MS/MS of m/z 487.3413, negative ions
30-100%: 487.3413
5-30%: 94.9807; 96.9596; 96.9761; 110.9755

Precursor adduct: [M-H]-. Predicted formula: C30H48O5. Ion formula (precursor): C30H47O5-. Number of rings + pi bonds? 7. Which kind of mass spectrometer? Orbitrap ID-X. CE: merged NCE 20/60/75.
